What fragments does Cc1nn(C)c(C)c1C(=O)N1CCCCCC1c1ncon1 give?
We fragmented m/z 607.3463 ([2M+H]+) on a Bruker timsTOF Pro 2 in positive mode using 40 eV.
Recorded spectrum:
intense, >30%: [137.072 [C7H9N2O+] / 304.177 [C15H22N5O2+]]
moderate, 5-30%: [111.092 [C6H11N2+] / 194.093 [C9H12N3O2+]]
